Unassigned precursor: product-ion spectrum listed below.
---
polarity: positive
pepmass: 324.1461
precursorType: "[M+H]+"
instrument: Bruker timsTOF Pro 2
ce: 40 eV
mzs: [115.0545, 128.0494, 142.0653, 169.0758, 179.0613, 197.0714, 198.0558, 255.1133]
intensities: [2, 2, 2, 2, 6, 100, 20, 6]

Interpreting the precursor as [M+H]+ gives M = 324.1461 - 1.0073, i.e. 323.1388 Da.
34 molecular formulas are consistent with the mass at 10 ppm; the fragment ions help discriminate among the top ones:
C9H19ClFN9O +1.0 ppm, 93%
C12H20F3N5S -1.0 ppm, 90%
C17H17N5O2 +1.9 ppm, 100%
C9H21N7O4S +3.9 ppm, 83%
C12H18ClN9 +4.5 ppm, 95%
Note: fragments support C17H17N5O2 best. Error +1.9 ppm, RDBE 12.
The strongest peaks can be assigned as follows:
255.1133 C15H15N2O2+, loss of C2H3N3
198.0558 C12H8NO2+, loss of C5H10N4
197.0714 C12H9N2O+, loss of C5H9N3O
179.0613 C12H7N2+, loss of C5H11N3O2
Structure: CC(Cn1cncn1)NC(=O)c1ccc(-c2ccccc2)[nH]c1=O (C17H17N5O2).
